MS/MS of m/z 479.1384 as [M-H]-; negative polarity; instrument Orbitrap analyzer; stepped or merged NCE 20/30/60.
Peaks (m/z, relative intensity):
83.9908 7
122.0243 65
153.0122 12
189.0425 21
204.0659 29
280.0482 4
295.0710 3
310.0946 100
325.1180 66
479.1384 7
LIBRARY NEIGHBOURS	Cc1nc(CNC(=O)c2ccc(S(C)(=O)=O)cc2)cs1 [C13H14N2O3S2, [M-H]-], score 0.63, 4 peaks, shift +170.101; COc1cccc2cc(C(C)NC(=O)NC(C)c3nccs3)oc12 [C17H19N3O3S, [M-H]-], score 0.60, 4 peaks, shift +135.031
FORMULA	C24H24N4O5S
FRAGMENTS	325.1180 C18H17N2O4-, 310.0946 C17H14N2O4-, 153.0122 C6H5N2OS-, 83.9908 C3H2NS-
SMILES	COc1cc(Oc2ccnc3cc(OC)c(OC)cc23)ccc1NC(=O)NC(C)c1nccs1
